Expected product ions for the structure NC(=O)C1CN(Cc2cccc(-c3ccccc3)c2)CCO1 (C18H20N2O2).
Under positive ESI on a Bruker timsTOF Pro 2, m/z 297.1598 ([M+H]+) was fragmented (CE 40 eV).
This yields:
167.0862:100;152.0625:21;165.0706:19;151.0552:2
